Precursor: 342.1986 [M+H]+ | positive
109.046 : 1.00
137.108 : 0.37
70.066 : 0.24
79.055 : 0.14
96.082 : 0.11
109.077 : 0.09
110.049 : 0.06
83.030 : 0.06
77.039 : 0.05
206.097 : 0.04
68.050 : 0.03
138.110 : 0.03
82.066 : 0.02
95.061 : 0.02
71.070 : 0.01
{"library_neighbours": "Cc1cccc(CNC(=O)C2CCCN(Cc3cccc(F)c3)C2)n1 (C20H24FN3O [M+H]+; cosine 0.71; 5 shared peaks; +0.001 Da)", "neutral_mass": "341.1903", "candidate_formulas": "C22H28ClN (+0.9 ppm), C20H24FN3O (+2.9 ppm), C12H28FN5O3S (+4.8 ppm), C16H30ClF2NO2 (-5.8 ppm), C11H28ClN7O3 (-8.5 ppm); 30 CHNOPSFCl formulas within 10 ppm", "formula": "C20H24FN3O", "diagnostic_ions": "109.046 = fluorobenzyl; 70.066 = pyrrolinium (proline/pyrrolidine immonium)", "groups": "amide, benzene ring, pyrrolidine, imidazole, aryl fluoride", "smiles": "Cc1nc2c(n1C1CCN(C(=O)Cc3ccc(F)cc3)C1)CCCC2", "instrument": "Bruker timsTOF Pro 2", "collision_energy": "60 eV", "ccs": "181.2"}
